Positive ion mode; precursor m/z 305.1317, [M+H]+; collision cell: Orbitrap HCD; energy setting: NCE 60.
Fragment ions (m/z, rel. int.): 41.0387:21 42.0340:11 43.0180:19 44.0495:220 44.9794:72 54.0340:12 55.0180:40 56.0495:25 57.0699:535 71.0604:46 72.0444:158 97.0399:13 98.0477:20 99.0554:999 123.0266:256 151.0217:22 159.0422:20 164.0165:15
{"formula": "C16H20N2O2S", "smiles": "Cc1cc(NC(=O)CSc2ccc(C(C)(C)C)cc2)no1", "name": "2-[(4-tert-butylphenyl)sulfanyl]-N-(5-methyl-3-isoxazolyl)acetamide"}
